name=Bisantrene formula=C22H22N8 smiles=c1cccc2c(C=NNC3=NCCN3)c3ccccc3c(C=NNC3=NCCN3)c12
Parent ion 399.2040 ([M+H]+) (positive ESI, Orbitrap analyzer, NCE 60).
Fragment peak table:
111.066:100 216.081:95 86.071:67 55.029:30 204.081:29 84.055:28 189.070:27
